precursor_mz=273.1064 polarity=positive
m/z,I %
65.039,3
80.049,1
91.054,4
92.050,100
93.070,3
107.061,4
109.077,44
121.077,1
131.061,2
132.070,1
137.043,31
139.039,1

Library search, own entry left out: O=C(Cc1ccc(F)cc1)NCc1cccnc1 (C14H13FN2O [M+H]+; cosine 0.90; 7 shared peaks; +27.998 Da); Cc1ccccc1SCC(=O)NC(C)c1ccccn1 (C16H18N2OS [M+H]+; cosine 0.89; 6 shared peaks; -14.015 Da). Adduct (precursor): [M+H]+. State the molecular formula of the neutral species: C15H16N2OS. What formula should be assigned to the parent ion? C15H17N2OS+. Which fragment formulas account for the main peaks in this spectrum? 137.043 C8H9S+, 109.077 C6H9N2+, 92.050 C6H6N+. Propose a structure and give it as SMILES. Cc1ccc(SCC(=O)NCc2ccccn2)cc1. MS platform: Bruker timsTOF Pro 2. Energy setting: 40 eV. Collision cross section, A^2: 160.8.
